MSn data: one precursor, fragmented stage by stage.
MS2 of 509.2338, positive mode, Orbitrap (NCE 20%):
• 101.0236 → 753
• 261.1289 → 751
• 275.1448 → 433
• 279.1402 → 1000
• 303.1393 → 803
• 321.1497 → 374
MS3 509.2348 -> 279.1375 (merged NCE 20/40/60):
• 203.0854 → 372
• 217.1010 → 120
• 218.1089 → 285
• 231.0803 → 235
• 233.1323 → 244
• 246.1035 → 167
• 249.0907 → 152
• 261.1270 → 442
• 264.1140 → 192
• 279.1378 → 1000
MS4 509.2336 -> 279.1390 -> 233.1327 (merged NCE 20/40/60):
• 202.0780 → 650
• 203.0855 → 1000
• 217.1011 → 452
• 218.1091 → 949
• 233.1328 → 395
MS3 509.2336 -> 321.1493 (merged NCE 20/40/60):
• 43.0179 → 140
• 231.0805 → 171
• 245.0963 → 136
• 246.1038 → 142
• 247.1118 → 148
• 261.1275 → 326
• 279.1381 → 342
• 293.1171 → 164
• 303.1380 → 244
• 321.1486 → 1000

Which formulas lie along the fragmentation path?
C27H35F2O7+ -(C11H15FO4)-> C16H20FO3+ -(CH2O2)-> C15H18FO+
C27H35F2O7+ -(C9H13FO3)-> C18H22FO4+
- Adduct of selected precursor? [M+H]+
- What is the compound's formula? C27H34F2O7
- Chemical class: Pregnane steroids
- SMILES: CCCC(=O)OC1(C(=O)COC(C)=O)CCC2C3CC(F)C4=CC(=O)C=CC4(C)C3(F)C(O)CC21C
- Compound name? difluprednate
